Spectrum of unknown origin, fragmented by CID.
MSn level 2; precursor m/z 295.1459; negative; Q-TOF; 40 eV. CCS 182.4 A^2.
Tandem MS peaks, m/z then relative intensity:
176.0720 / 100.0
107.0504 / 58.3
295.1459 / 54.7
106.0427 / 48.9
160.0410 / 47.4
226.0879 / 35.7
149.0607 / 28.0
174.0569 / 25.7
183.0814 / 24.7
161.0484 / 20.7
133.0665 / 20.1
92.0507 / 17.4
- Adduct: [M-H]-
- Neutral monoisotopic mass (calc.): 296.1525
- Formula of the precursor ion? C18H19N2O2-
- MS2 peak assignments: 176.0720 C10H10NO2-, 174.0569 C10H8NO2-, 161.0484 C9H7NO2-, 160.0410 C9H6NO2-, 149.0607 C9H9O2-, 107.0504 C7H7O-, 106.0427 C7H6O-, 92.0507 C6H6N-
- Lost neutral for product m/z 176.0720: C8H9N
- Molecular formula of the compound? C18H20N2O2
- Calculate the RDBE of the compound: 10
- What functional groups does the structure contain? amide, phenol, aniline nitrogen, benzene ring, piperazine
- Identify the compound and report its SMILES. Cc1cc(O)cc(C(=O)N2CCN(c3ccccc3)CC2)c1
